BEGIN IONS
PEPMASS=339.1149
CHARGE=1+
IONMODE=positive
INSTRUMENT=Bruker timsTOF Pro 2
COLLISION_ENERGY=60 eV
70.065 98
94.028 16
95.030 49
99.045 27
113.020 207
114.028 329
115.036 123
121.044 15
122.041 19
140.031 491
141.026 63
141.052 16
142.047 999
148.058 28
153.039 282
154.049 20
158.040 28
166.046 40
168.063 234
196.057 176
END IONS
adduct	[M+H]+
formula	C16H16F2N2O4
fragments	196.057 C10H8F2NO+, 168.063 C9H8F2N+, 153.039 C8H5F2N+, 142.047 C7H6F2N+, 140.031 C7H4F2N+, 115.036 C6H5F2+, 114.028 C6H4F2+, 113.020 C6H3F2+
smiles	O=C(NC1(C(=O)O)CCC1)C1CC(=O)N(c2cc(F)cc(F)c2)C1
name	1-[1-(3,5-difluorophenyl)-5-oxopyrrolidine-3-amido]cyclobutane-1-carboxylic acid
